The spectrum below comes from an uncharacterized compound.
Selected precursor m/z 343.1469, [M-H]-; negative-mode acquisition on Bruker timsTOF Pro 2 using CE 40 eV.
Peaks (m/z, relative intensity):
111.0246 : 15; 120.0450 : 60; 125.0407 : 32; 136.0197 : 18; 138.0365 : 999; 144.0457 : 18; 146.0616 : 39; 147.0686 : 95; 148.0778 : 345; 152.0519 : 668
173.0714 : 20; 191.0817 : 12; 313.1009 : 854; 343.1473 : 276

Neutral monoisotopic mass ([M-H]-): 343.1469 + 1.0073 = 344.1542 Da
Elemental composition C19H21FN2O3 (+1.6 ppm, RDBE 10), picked from 63 formulas within 10 ppm.
Formulas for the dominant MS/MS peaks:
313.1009 C17H14FN2O3-, loss of C2H6
152.0519 C8H7FNO-, loss of C11H13NO2
147.0686 C9H9NO-, loss of C10H11FNO2
146.0616 C9H8NO-, loss of C10H12FNO2
125.0407 C7H6FO-, loss of C12H14N2O2
120.0450 C7H6NO-, loss of C12H14FNO2
Fragments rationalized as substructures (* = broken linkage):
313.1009 *Oc1ccc(C(*)NC(=O)c2cc3c([nH]c2=O)CCCC3)cc1F
147.0686 *c1cc2c([nH]c1=O)CCCC2
146.0616 *c1cc2c([nH]c1=O)CCCC2
125.0407 *c1ccc(OC)c(F)c1
The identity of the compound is c1c(C(C)NC(=O)c2cc3c([nH]c2=O)CCCC3)ccc(OC)c1F, formula C19H21FN2O3.
